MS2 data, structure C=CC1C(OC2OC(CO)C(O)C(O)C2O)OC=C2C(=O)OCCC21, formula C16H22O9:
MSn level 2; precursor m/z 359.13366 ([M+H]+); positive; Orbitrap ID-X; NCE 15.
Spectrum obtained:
{"peakList": [[127.03879, 13, "C6H7O3+"], [179.07059, 6, "C10H11O3+"], [197.08102, 100, "C10H13O4+"]]}
